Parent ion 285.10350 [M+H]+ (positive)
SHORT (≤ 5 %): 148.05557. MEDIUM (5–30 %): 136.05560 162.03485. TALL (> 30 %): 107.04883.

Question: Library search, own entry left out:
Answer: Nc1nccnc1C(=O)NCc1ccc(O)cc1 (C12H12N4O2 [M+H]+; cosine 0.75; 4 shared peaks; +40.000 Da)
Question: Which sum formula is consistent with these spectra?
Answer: C16H13FN2O2
Question: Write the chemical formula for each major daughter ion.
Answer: 162.03485 C9H5FNO+, 136.05560 C8H7FN+, 107.04883 C7H7O+
Question: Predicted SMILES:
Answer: O=C(NCc1cccc(O)c1)c1cc2cc(F)ccc2[nH]1
Question: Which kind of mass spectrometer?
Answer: Orbitrap ID-X
Question: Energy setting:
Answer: NCE 30
